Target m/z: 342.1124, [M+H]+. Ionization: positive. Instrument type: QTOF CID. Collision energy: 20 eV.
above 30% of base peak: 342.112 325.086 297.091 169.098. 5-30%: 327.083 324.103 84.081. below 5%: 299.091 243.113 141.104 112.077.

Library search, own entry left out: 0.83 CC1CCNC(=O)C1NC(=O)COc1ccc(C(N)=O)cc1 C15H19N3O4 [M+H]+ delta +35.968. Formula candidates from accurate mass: C14H19N3O5S (+1.7 ppm), C7H16F5N7OS (-1.7 ppm), C15H20FN3OS2 (+5.7 ppm), C10H12F5N7O (+8.1 ppm); 74 CHNOPSFCl formulas within 10 ppm. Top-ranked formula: C14H19N3O5S. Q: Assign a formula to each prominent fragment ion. 325.086 C14H17N2O5S+; 324.103 C14H18N3O4S+; 297.091 C13H17N2O4S+; 169.098 C8H13N2O2+; 84.081 C5H10N+. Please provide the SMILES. C1(=O)NCCCCC1NC(=O)COc1ccc(S(N)(=O)=O)cc1.
